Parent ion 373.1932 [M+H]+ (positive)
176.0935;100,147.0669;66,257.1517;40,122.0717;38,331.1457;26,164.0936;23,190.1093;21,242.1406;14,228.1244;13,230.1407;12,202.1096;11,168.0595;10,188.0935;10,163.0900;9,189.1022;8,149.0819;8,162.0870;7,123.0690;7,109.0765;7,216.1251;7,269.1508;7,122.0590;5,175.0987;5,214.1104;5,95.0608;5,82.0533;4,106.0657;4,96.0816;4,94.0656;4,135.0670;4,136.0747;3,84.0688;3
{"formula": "C17H24N8S", "fragments": "331.1457 C14H19N8S+, 147.0669 C7H7N4+, 122.0717 C6H8N3+", "rdbe": "10", "smiles": "Cc1nc(Sc2nnc(C3CCNCC3)n2C(C)C)c2cnn(C)c2n1", "instrument": "Bruker timsTOF Pro 2", "collision_energy": "60 eV"}
